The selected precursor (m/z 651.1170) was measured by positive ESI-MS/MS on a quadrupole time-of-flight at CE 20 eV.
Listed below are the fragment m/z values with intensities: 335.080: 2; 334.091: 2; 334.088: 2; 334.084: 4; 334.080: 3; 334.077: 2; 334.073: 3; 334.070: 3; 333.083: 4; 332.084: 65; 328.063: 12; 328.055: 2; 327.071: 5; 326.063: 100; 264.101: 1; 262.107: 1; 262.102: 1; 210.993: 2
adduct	[2M+H]+
formula	C13H15N3O3S2
smiles	C=CCNc1nnc(S(=O)(=O)Cc2cccc(OC)c2)s1
name	5-[(3-methoxyphenyl)methanesulfonyl]-N-(prop-2-en-1-yl)-1,3,4-thiadiazol-2-amine
